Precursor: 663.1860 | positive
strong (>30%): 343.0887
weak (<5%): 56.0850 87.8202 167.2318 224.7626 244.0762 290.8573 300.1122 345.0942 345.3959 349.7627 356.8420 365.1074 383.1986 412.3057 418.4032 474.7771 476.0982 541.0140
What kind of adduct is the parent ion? [2M+Na]+. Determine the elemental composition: C13H15F3N2O4. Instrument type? Bruker timsTOF Pro 2. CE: 40 eV. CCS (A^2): 225.3.
